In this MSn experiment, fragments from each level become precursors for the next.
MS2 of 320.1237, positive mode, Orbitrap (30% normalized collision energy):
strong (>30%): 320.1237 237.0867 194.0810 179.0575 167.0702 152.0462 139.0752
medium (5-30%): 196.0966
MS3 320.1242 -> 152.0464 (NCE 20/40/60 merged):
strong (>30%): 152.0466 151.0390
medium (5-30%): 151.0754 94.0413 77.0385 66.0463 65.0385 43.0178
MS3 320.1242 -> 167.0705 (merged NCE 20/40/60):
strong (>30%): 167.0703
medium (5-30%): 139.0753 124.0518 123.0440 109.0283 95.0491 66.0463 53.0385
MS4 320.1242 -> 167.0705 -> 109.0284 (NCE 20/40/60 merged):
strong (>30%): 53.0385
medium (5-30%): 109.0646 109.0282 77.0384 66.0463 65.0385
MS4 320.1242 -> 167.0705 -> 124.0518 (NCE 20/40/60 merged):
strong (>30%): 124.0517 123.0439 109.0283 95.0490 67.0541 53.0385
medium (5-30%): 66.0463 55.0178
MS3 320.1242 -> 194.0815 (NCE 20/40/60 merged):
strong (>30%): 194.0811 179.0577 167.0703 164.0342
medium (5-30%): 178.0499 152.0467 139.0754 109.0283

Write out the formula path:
C15H18N3O5+ -(C9H12O3)-> C6H6N3O2+
C15H18N3O5+ -(C6H7N3O2)-> C9H11O3+ -(C3H6O)-> C6H5O2+
C15H18N3O5+ -(C6H7N3O2)-> C9H11O3+ -(C2H3O)-> C7H8O2+
C15H18N3O5+ -(C5H6N2O2)-> C10H12NO3+
- What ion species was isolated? [M+H]+
- What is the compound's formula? C15H17N3O5
- Annotated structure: COc1cc(OC)c(OC)cc1C=NNC(=O)c1cc(C)on1
